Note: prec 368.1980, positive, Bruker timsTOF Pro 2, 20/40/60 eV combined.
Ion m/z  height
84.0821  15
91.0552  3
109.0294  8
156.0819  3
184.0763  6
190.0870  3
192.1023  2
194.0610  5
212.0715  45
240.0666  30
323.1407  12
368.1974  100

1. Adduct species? [M+H]+
2. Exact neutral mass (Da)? 367.1896
3. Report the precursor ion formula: C21H26N3O3+
4. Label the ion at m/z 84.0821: C5H10N+
5. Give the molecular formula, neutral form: C21H25N3O3
6. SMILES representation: C1CC(NCC)CN(C(=O)c2occc2CN2C(=O)Cc3ccccc32)C1
